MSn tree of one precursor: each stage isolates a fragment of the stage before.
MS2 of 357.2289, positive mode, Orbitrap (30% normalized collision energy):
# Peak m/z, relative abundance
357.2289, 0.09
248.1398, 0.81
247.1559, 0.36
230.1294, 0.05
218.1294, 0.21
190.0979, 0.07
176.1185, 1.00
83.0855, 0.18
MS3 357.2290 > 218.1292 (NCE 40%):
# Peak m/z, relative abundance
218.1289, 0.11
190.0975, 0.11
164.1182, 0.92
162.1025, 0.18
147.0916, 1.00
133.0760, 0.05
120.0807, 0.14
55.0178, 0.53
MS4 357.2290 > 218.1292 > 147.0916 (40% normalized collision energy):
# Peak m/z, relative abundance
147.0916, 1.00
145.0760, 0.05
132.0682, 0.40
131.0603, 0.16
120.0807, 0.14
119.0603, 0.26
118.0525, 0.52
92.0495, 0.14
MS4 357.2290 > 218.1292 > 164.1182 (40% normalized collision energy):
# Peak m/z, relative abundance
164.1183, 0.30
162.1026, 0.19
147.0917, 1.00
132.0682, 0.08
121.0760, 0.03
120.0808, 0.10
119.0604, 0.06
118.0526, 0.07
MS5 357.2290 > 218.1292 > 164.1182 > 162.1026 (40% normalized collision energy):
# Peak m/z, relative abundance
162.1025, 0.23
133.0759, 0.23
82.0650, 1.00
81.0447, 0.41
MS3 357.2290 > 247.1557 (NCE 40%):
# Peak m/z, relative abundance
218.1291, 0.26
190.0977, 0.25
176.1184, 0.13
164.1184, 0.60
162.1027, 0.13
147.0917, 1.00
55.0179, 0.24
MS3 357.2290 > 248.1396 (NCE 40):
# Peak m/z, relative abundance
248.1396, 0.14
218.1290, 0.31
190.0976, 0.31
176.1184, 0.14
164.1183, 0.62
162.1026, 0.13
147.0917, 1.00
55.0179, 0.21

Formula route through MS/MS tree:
C20H29N4O2+ -(C8H13NO)-> C12H16N3O+ -(C3H5NO)-> C9H11N2+
C20H29N4O2+ -(C8H13NO)-> C12H16N3O+ -(C3H2O)-> C9H14N3+ -(H2)-> C9H12N3+
C20H29N4O2+ -(C7H10O)-> C13H19N4O+
Adduct	[M+H]+
Formula	C20H28N4O2
Smiles	O=C(C1CN(C(=O)C2CCCCC2)C1)N1CCC(c2ccncn2)CC1
